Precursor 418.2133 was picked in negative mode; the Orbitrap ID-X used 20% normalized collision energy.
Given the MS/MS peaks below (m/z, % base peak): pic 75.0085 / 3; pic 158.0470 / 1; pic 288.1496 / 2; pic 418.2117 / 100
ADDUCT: [M-H]-
CANDIDATE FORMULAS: C25H29N3O3 (-0.8 ppm), C18H34F4NO3P (-1.6 ppm), C11H34N9O4PS (+3.3 ppm), C15H30ClF4N7 (+4.4 ppm); 40 CHNOPSFCl formulas within 5 ppm
FORMULA: C25H29N3O3
CLASS: Amines
SMILES: n1c(N(CCCCOCC(=O)O)C(C)C)cnc(-c2ccccc2)c1-c1ccccc1
